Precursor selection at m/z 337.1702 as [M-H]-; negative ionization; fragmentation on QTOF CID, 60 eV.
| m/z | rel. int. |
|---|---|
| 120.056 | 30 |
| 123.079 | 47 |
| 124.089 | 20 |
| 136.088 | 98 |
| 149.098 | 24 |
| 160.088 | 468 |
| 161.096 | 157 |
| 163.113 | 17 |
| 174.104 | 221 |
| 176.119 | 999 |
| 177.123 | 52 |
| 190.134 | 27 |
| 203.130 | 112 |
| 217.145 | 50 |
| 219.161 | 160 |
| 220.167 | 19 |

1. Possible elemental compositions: C16H26N4O2S (-0.5 ppm), C24H22N2 (-2.4 ppm), C10H24FN8O2P (+9.1 ppm); 35 CHNOPSFCl formulas within 10 ppm
2. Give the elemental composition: C16H26N4O2S
3. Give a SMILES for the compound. C=CCCS(=O)(=O)N1CC(c2nc(C(C)C)n[nH]2)C(C2CC2)C1
